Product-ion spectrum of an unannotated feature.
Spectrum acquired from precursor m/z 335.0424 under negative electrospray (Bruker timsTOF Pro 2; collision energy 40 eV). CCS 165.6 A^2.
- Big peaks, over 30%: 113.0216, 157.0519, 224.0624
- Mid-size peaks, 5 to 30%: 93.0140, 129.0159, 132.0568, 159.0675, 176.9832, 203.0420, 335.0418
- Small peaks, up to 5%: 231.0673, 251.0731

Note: [M-H]- assumed; M = 335.0424 + 1.0073 = 336.0497 Da.
Accurate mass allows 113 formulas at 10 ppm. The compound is C14H10F2N4O2S (+1.3 ppm, 11 rings plus double bonds).
Product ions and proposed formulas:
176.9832 C6H3F2O2S-, loss of C8H6N4
159.0675 C8H7N4-, loss of C6H2F2O2S
157.0519 C8H5N4-, loss of C6H4F2O2S
113.0216 C6H3F2-, loss of C8H6N4O2S
93.0140 C6H2F-, loss of C8H7FN4O2S
Fragment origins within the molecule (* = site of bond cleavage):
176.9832 *S(=O)(=O)c1cccc(F)c1F
159.0675 *Nc1cnccc1-n1cccn1
157.0519 *Nc1cnccc1-n1cccn1
113.0216 *c1cccc(F)c1F
The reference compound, O=S(=O)(Nc1cnccc1-n1cccn1)c1cccc(F)c1F, has the formula C14H10F2N4O2S.
